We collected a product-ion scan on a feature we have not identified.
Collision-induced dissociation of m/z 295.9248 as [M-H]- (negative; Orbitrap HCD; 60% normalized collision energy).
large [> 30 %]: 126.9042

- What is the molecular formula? C7H8INO2S
- Proposed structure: CC(C)(C(=O)O)c1csc(I)n1
